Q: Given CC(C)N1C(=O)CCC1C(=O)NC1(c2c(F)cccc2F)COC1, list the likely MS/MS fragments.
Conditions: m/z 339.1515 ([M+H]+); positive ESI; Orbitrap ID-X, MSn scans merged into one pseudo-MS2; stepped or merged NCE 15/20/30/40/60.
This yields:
- (339.151,76%) <C17H21F2N2O3+>
- (297.105,7%) <C14H15F2N2O3+>
- (214.067,100%) <C10H10F2NO2+>
- (196.057,6%) <C10H8F2NO+>
- (170.060,12%)
- (169.046,18%) <C9H7F2O+>
- (153.051,9%) <C9H7F2+>
- (142.065,16%)
- (141.051,41%) <C8H7F2+>
- (139.036,9%) <C8H5F2+>
- (133.045,6%) <C9H6F+>
- (129.045,18%)
- (127.035,32%) <C7H5F2+>
- (126.091,50%) <C7H12NO+>
- (121.045,26%) <C8H6F+>
- (119.049,16%)
- (91.054,11%)
- (84.044,97%) <C4H6NO+>
- (75.023,13%) <C6H3+>
- (56.050,7%) <C3H6N+>
